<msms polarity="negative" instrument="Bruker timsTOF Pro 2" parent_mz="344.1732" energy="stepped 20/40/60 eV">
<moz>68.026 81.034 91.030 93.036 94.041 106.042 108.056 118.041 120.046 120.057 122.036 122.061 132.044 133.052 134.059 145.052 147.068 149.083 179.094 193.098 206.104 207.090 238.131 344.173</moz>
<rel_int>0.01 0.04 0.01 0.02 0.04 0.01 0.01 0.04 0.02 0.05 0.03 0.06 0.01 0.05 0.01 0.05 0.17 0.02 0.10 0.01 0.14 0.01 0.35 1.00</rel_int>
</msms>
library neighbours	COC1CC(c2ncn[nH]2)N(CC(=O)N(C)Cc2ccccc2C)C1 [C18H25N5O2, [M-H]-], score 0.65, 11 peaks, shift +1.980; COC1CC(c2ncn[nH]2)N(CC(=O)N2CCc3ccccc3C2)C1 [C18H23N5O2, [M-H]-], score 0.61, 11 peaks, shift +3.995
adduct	[M-H]-
neutral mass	345.1801
candidate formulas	C17H23N5O3 (+1.1 ppm), C11H25F2N5O5 (-5.5 ppm), C13H29ClFN3O4 (-7.5 ppm), C15H30F3NS2 (+9.6 ppm); 36 CHNOPSFCl formulas within 10 ppm
formula	C17H23N5O3
smiles	COc1ccccc1CNC(=O)CN1CC(OC)CC1c1ncn[nH]1
